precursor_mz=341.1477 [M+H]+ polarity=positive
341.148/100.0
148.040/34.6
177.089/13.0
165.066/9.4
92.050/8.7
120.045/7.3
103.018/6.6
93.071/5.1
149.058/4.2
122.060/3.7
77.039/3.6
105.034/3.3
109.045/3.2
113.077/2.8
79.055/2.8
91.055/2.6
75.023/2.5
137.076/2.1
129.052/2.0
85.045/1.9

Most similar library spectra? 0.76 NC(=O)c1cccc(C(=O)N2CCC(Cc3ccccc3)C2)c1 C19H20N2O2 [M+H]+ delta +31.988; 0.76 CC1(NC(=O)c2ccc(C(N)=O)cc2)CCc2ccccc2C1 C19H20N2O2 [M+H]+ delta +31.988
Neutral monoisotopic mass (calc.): 340.1399
Formula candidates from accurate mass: C17H19F3N2O2 (+1.6 ppm), C15H16N8O2 (+2.4 ppm), C14H26ClFN2O2S (+4.9 ppm), C10H22FN6O4P (-5.9 ppm), C12H17F5N6 (-9.0 ppm); 61 CHNOPSFCl formulas within 10 ppm
Molecular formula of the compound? C17H19F3N2O2
Fragment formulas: 177.089 C9H12F3+; 165.066 C8H9N2O2+; 148.040 C8H6NO2+; 103.018 C7H3O+; 92.050 C6H6N+
Any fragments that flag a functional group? 105.034 = benzoyl, 77.039 = phenyl
Which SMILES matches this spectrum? NC(=O)c1cccc(C(=O)N2C3CCC2CC(CC(F)(F)F)C3)c1
Substance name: 3-[3-(2,2,2-trifluoroethyl)-8-azabicyclo[3.2.1]octane-8-carbonyl]benzamide
Which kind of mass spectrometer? Bruker timsTOF Pro 2
CE: stepped 20/40/60 eV
Collision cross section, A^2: 176.9
